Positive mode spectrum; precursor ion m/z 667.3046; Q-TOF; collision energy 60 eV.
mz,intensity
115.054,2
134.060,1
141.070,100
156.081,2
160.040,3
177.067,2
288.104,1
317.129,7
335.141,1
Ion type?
[2M+H]+
Which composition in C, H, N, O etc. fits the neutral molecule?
C20H19N3O2
Predicted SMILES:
C(=O)(NCc1cccc(C(N)=O)c1)NCc1ccc2ccccc2c1
Compound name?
3-[({[(naphthalen-2-yl)methyl]carbamoyl}amino)methyl]benzamide
